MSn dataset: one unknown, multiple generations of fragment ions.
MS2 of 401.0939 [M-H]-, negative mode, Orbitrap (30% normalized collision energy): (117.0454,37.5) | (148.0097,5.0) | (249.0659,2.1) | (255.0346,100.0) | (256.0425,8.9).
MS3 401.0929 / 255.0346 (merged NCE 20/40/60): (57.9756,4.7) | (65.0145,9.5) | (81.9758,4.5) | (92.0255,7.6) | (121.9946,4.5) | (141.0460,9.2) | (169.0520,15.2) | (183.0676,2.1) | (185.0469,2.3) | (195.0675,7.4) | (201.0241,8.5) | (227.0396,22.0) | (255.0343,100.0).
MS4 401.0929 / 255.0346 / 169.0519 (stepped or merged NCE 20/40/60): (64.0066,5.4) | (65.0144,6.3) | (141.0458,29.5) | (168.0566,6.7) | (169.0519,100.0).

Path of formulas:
C19H13N8OS-, minus C7H6N4 gives C12H7N4OS-
Q: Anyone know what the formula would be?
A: C19H14N8OS
Q: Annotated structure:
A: O=c1cc(CSc2nnnn2-c2ccccc2)nc2nc(-c3ccccc3)[nH]n12
Q: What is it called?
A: 2-phenyl-5-{[(1-phenyl-1H-tetrazol-5-yl)sulfanyl]methyl}[1,2,4]triazolo[1,5-a]pyrimidin-7(4H)-one
